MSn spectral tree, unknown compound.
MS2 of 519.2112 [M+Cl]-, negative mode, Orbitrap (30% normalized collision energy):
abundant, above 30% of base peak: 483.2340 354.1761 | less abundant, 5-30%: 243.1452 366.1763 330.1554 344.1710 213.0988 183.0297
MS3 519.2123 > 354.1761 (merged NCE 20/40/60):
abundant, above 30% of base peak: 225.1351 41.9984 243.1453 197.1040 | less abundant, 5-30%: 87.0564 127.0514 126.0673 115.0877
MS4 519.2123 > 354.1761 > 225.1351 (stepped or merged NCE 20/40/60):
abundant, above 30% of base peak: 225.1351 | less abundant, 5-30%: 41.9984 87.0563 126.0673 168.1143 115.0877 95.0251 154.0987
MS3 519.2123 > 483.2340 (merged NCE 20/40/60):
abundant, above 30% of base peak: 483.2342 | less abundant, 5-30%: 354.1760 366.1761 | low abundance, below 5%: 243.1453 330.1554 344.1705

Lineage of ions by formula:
C24H32ClN6O5- -(ClH)-> C24H31N6O5-
1. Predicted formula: C24H32N6O5
2. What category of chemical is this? Organic acids and derivatives > Carboxylic acids and derivatives > Amino acids, peptides, and analogues
3. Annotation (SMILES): CC1NC(=O)CNC(=O)C(C(C)C)NC(=O)C(C)NC(=O)C(Cc2c[nH]c3ccccc23)NC1=O
